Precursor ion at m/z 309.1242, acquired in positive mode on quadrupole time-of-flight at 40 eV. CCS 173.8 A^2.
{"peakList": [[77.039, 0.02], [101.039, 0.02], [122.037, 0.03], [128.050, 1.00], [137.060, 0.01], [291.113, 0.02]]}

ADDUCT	[M+H]+
FORMULA	C18H16N2O3
RDBE	12
SMILES	COc1cc(NC(=O)c2nccc3ccccc23)cc(OC)c1
